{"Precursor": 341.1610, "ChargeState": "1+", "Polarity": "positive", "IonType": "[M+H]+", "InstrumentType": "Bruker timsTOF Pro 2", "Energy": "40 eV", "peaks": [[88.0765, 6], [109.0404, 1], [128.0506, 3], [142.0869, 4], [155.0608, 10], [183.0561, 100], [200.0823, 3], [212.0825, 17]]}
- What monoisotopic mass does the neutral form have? 340.1535
- Elemental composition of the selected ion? C18H21N4O3+
- Which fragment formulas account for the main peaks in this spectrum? 212.0825 C12H10N3O+; 183.0561 C11H7N2O+; 155.0608 C10H7N2+
- What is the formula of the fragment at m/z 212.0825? C12H10N3O+
- What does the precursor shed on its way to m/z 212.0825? C6H11NO2
- Neutral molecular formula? C18H20N4O3
- Sum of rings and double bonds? 11
- Substructures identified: amide; benzene ring; morpholine; pyrimidine
- Assigned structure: O=C(NCCC(=O)N1CCOCC1)c1cnc(-c2ccccc2)nc1
